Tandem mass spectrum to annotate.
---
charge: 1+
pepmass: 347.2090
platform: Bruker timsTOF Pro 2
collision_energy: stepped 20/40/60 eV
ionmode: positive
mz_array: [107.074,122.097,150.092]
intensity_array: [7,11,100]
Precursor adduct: [M+H]+
Assigned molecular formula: C18H26N4O3
Proposed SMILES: Cc1cc(OC)nc(C)c1CN1CCCC(O)(Cc2nc(C)no2)C1
